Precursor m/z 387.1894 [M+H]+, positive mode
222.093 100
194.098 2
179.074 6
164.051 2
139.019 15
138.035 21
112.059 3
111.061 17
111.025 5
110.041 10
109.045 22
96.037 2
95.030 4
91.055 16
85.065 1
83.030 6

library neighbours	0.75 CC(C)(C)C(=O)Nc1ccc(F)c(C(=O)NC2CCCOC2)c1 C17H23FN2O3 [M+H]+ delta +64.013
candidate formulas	C19H25F3N2O3 (+1.0 ppm), C13H27FN4O8 (+2.2 ppm), C17H30F3O4P (-3.3 ppm), C16H32ClFN2O3S (+3.9 ppm), C12H28FN6O5P (-5.6 ppm); 85 CHNOPSFCl formulas within 10 ppm
formula	C19H25F3N2O3
precursor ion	C19H26F3N2O3+
fragments	222.093 C12H13FNO2+, 138.035 C7H5FNO+, 111.061 C7H8F+, 109.045 C7H6F+, 83.030 C5H4F+
smiles	OC1(CNC(=O)c2cc(NC(=O)C(C)(C)C)ccc2F)CCC(F)(F)CC1
instrument	Bruker timsTOF Pro 2
collision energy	60 eV
ccs	200.1
